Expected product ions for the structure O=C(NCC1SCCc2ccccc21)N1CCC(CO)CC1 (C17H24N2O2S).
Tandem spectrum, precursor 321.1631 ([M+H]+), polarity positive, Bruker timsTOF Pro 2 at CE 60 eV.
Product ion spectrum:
medium (5-30%)	115.055 [C9H7+] 117.070 [C9H9+] 127.054 [C10H7+] 163.058 [C10H11S+]
large (above 30% of base peak)	79.055 [C6H7+] 81.070 [C6H9+] 128.062 [C10H8+] 129.070 [C10H9+]
